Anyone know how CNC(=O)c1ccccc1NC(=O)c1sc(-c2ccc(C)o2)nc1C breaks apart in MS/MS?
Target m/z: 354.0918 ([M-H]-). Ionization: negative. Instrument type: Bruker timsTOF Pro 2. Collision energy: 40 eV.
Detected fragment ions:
{"mz": 70.996, "i": 34},{"mz": 118.030, "i": 25} [C7H4NO-],{"mz": 175.051, "i": 100} [C9H7N2O2-],{"mz": 178.033, "i": 4} [C9H8NOS-]
